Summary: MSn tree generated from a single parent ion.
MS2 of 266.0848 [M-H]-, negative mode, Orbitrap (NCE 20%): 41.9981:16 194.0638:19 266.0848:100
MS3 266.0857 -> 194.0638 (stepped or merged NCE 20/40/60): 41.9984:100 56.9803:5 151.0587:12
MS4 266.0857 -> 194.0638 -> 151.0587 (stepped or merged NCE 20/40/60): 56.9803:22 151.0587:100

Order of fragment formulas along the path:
C13H16NO3S- -(C3H4O2)-> C10H12NOS- -(CHNO)-> C9H11S-
{"formula": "C13H17NO3S", "smiles": "O=C(O)CCNC(=O)c1cc2c(s1)CCCCC2"}
